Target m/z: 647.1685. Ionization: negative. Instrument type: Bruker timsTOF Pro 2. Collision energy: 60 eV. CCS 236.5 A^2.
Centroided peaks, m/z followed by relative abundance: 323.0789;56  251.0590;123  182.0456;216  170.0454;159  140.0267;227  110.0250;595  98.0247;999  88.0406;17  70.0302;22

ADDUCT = [2M-H]-
FORMULA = C15H17ClN2O4
PRECURSOR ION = C30H33Cl2N4O8-
RDBE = 8
SMILES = Cc1ccc(Cl)cc1N1CC(C(=O)NCCC(=O)O)CC1=O
